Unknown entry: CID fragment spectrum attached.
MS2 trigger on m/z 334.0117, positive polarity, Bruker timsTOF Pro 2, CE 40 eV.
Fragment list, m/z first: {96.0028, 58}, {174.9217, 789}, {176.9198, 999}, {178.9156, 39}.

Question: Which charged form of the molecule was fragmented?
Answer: [M+H]+
Question: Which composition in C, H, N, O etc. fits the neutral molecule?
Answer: C12H16BrNO3S
Question: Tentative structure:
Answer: COC(=O)CC1CN(Cc2sccc2Br)CCO1
